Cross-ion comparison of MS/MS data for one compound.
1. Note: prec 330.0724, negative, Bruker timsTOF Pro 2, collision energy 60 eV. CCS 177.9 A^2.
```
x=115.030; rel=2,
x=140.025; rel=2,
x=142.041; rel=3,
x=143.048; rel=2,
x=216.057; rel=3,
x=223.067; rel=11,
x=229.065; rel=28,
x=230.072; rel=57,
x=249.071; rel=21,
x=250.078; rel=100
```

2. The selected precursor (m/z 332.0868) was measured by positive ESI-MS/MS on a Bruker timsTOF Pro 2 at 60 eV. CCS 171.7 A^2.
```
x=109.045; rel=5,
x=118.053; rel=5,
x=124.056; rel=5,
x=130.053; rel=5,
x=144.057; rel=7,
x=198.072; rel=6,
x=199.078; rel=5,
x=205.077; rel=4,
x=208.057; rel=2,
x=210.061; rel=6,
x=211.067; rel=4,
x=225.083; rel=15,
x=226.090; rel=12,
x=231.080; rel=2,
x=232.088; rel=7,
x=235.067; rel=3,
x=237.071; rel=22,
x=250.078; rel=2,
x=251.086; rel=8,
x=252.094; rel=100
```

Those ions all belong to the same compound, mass 331.0797 from 330.0724 as [M-H]-, 331.0795 from 332.0868 as [M+H]+.
- Neutral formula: C16H14FN3O2S
- Label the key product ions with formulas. from the [M-H]- precursor, 250.078 C15H9FN3-; 230.072 C15H8N3-; 223.067 C14H8FN2-
- Identified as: N-(3-fluoro-4-methylphenyl)-6-methanesulfonylquinazolin-4-amine
- Annotated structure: Cc1ccc(Nc2ncnc3ccc(S(C)(=O)=O)cc23)cc1F
